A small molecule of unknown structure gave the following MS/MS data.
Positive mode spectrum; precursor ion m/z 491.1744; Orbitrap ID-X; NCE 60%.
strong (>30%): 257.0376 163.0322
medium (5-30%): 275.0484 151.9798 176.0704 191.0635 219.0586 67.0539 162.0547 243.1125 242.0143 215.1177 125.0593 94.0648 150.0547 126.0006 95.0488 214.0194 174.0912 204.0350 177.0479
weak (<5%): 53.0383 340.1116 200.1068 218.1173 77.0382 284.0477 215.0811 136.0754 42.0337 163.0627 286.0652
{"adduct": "[M+H]+", "formula": "C26H26N4O4S", "name": "N-(3-METHOXYPHENYL)-1-[3-(3-METHOXYPHENYL)-4-OXO-3H,4H-THIENO[3,2-D]PYRIMIDIN-2-YL]PIPERIDINE-3-CARBOXAMIDE", "smiles": "COc1cccc(NC(=O)C2CCCN(c3nc4ccsc4c(=O)n3-c3cccc(OC)c3)C2)c1"}
